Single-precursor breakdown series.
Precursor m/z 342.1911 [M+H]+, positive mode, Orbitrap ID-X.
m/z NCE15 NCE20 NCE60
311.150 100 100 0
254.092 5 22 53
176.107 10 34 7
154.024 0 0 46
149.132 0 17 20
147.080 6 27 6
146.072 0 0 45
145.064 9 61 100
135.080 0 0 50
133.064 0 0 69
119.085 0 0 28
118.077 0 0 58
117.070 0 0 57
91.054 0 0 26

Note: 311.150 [C17H19N4O2+] is the top peak at low CE, replaced by 145.064 [C10H9O+] once the energy is high.
fragments	311.150 C17H19N4O2+, 254.092 C14H12N3O2+, 176.107 C11H14NO+, 147.080 C10H11O+, 145.064 C10H9O+, 135.080 C9H11O+, 133.064 C9H9O+, 119.085 C9H11+
formula	C18H23N5O2
smiles	CNCc1c(C)cc(C(=O)Nc2cn[nH]c2C(=O)NC2CC2)cc1C
